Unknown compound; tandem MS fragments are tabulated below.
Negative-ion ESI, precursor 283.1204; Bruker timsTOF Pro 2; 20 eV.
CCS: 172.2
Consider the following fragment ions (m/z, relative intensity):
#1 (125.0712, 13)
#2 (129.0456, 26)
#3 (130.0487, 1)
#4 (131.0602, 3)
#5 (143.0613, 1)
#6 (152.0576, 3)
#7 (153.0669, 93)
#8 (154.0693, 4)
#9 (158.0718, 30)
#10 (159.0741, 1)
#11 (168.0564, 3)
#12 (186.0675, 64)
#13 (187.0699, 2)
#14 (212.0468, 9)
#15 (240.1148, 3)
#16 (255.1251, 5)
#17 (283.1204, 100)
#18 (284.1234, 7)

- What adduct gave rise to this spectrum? [M-H]-
- Composition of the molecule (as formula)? C15H16N4O2
- Contained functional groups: amide; pyridine
- Proposed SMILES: C1CC1CNC(=O)CNC(=O)c1ccc2cnccc2n1
- Substance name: N-(cyclopropylmethyl)-2-[(1,6-naphthyridin-2-yl)formamido]acetamide
